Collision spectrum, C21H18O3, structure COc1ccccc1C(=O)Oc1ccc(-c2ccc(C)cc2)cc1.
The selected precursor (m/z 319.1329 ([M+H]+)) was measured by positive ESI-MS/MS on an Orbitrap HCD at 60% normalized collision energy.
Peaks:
+++ (above 30% of base peak): 135.0435
++ (5-30%): 95.0487	79.0538
+ (below 5%): 92.0252	77.0382
